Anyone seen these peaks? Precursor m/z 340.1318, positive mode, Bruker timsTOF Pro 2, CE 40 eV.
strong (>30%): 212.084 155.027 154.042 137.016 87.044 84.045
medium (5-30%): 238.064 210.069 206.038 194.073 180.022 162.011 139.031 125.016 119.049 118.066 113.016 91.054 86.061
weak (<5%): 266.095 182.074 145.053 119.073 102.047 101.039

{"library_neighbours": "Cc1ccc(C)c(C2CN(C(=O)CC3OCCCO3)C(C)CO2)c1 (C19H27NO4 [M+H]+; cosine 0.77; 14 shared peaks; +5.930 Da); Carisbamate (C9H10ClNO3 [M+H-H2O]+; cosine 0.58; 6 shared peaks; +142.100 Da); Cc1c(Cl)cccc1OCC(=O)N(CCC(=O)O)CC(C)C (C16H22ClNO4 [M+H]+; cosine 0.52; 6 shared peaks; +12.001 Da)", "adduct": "[M+H]+", "candidate_formulas": "C17H22ClNO4 (+2.3 ppm), C12H22ClF4NO3 (+6.2 ppm), C18H20F3NS (-6.9 ppm); 59 CHNOPSFCl formulas within 10 ppm", "formula": "C17H22ClNO4", "precursor_ion": "C17H23ClNO4+", "fragments": "212.084 C11H15ClNO+, 155.027 C8H8ClO+, 154.042 C8H9ClN+, 137.016 C8H6Cl+, 84.045 C4H6NO+", "groups": "amide, benzene ring, morpholine, aryl chloride", "smiles": "CC1COC(c2ccccc2Cl)CN1C(=O)CC1OCCCO1"}
